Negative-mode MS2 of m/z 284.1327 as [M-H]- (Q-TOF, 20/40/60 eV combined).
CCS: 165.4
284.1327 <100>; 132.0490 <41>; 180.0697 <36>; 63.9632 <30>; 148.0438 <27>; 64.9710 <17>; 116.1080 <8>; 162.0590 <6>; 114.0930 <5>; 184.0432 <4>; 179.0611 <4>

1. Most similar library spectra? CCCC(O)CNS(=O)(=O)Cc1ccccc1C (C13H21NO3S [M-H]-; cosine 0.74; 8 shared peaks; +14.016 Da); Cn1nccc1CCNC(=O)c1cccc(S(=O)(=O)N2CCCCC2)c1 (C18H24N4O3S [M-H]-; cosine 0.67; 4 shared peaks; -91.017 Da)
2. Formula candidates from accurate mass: C14H23NO3S (+0.4 ppm), C12H17F2N5O (-0.5 ppm), C12H25F2NS2 (+1.2 ppm), C9H18F3N5O2 (-4.5 ppm), C10H19N7OS (+9.8 ppm); 22 CHNOPSFCl formulas within 10 ppm
3. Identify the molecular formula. C14H23NO3S
4. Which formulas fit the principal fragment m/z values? 180.0697 C6H14NO3S-, 162.0590 C6H12NO2S-, 148.0438 C5H10NO2S-, 132.0490 C5H10NOS-, 116.1080 C6H14NO-, 114.0930 C6H12NO-, 64.9710 HO2S-, 63.9632 O2S-
5. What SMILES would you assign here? Cc1ccccc1CS(=O)(=O)NC(CO)CC(C)C
